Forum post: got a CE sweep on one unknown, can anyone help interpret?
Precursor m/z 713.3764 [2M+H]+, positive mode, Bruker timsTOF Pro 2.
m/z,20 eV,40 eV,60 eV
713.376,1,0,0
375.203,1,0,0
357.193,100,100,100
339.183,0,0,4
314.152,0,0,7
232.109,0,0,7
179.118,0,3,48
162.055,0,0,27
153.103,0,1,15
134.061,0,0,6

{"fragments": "357.193 C19H25N4O3+, 179.118 C10H15N2O+, 162.055 C9H8NO2+, 153.103 C8H13N2O+", "formula": "C19H24N4O3", "smiles": "c1c(C(=O)N2CCCC(c3nnc(CC)o3)C2C)cc(C2CC2)[nH]c1=O"}
